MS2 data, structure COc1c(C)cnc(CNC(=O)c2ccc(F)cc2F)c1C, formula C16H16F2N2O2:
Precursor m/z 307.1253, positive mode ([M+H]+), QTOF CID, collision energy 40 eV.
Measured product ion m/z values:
77.039	15 [C6H5+],
79.055	2,
91.054	9 [C7H7+],
93.070	31,
113.020	7 [C6H3F2+],
120.081	100 [C8H10N+],
141.015	76 [C7H3F2O+],
150.092	52 [C9H12NO+]
Collision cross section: 168.9
